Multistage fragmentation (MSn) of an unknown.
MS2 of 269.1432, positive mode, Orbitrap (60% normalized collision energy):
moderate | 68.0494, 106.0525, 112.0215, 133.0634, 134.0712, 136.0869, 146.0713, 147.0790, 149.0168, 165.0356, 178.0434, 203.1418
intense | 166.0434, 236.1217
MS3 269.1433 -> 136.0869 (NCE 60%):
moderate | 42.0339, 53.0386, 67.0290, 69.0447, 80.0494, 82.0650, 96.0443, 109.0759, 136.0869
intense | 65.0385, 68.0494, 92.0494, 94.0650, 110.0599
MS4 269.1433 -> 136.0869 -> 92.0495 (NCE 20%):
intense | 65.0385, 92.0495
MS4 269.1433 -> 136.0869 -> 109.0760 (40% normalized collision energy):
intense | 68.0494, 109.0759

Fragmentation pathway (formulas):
C12H21N4OS+ -(C5H11NOS)-> C7H10N3+ -(CH4N2)-> C6H6N+
C12H21N4OS+ -(C5H11NOS)-> C7H10N3+ -(CHN)-> C6H9N2+
Question: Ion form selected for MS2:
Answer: [M+H]+
Question: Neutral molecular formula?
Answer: C12H20N4OS
Question: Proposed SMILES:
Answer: S1(=N)(=O)CCCc2ncnc(NCCC(C)C)c21
